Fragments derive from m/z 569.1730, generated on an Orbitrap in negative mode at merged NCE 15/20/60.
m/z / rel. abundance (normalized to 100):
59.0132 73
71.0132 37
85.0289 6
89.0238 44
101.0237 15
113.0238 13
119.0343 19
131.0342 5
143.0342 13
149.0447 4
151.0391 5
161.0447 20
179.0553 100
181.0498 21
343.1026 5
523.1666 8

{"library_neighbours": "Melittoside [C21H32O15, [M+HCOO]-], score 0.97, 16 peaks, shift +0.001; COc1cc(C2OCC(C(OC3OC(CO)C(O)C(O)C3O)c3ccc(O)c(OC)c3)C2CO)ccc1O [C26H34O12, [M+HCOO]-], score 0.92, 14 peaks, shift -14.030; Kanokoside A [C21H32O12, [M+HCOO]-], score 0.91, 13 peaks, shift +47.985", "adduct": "[M+HCOO]-", "formula": "C21H32O15", "precursor_ion": "C22H33O17-", "fragments": "181.0498 C9H9O4-; 179.0553 C6H11O6-; 89.0238 C3H5O3-; 71.0132 C3H3O2-; 59.0132 C2H3O2-", "class": "Organic oxygen compounds > Organooxygen compounds", "smiles": "OCC1OC(OCC2OC(OC3OC=CC4C(O)C5OC5(CO)C34)C(O)C(O)C2O)C(O)C(O)C1O", "name": "Rehmannioside A", "reported_from": "Rehmannia glutinosa"}
